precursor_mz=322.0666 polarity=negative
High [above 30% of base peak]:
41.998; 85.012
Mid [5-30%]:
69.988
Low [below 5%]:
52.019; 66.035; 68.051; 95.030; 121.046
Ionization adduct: [M-H]-
Proposed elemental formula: C14H14FN3O3S
Suggested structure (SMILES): CCc1nnsc1C(=O)NC(CC(=O)O)c1ccc(F)cc1
Which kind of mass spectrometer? Orbitrap ID-X
Which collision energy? 60% (normalized)
